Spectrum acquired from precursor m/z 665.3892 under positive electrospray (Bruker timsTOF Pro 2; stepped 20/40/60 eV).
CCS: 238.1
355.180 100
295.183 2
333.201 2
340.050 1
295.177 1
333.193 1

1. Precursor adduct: [2M+H]+
2. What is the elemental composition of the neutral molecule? C16H26F2N2O3
3. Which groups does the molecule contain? amide, alcohol
4. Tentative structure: NC(=O)CC1CCCN(C(=O)C(F)(F)C2(O)CCCCC2)CC1
